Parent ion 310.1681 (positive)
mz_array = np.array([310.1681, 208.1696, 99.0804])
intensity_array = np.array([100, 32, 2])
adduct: [M+H]+
candidate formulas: C16H24ClN3O (+0.1 ppm), C15H24N3O2P (+0.7 ppm), C11H21F2N5O3 (-1.4 ppm), C14H23N5OS (-4.9 ppm); 9 CHNOPSFCl formulas within 5 ppm
formula: C16H24ClN3O
fragments: 208.1696 C13H22NO+
smiles: n1(C2CC3CCC(C2)N3CC2CCOCC2)cc(Cl)cn1
instrument: Orbitrap ID-X
collision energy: NCE 20%
